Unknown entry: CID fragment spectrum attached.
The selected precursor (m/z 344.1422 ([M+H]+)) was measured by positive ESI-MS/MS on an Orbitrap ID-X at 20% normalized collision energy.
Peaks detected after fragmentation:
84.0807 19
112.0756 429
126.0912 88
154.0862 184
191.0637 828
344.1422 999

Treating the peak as [M+H]+ leaves a neutral of 344.1422 - 1.0073 = 343.1349 Da.
Mass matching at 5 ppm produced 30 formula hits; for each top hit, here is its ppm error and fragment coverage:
C10H17N9O5 -1.0 ppm, 100%
C18H21N3O2S -1.5 ppm, 100%
C12H20F3N3O5 -1.7 ppm, 100%
C13H24F2NO5P -3.2 ppm, 100%
C9H20F2N7O3P +4.6 ppm, 100%
Equally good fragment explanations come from C18H21N3O2S and C10H17N9O5. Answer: C18H21N3O2S, with -1.5 ppm error and RDBE 10.
Can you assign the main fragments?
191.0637 C10H11N2S+, loss of C8H11NO2
154.0862 C8H12NO2+, loss of C10H10N2S
126.0912 C7H12NO+, loss of C11H10N2OS
112.0756 C6H10NO+, loss of C12H12N2OS
Cleavage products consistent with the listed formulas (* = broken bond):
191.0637 *Nc1nc(-c2ccccc2C)cs1
154.0862 *C(=O)C1CCN(C(C)=O)CC1
126.0912 *C1CCN(C(C)=O)CC1
Match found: C18H21N3O2S / CC(=O)N1CCC(C(=O)Nc2nc(-c3ccccc3C)cs2)CC1
